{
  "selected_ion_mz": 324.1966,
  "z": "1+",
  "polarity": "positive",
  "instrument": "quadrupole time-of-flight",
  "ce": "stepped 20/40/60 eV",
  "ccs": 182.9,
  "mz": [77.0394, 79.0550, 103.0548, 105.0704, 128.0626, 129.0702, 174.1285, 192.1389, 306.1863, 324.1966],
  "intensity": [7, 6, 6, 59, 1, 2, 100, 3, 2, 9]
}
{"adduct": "[M+H]+", "formula": "C21H25NO2", "smiles": "CC(C(=O)N1CCC(c2ccccc2CO)CC1)c1ccccc1"}
